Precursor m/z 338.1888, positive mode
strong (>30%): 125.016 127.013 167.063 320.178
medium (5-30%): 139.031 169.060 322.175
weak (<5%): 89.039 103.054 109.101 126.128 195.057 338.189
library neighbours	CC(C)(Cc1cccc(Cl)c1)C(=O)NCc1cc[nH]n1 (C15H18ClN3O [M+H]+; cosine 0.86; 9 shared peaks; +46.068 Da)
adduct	[M+H]+
formula	C19H28ClNO2
precursor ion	C19H29ClNO2+
fragments	320.178 C19H27ClNO+, 167.063 C10H12Cl+, 125.016 C7H6Cl+
smiles	CCCC1(O)CCN(C(=O)C(C)(C)Cc2cccc(Cl)c2)CC1
name	3-(3-chlorophenyl)-1-(4-hydroxy-4-propylpiperidin-1-yl)-2,2-dimethylpropan-1-one
instrument	Bruker timsTOF Pro 2
collision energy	stepped 20/40/60 eV
ccs	179.6
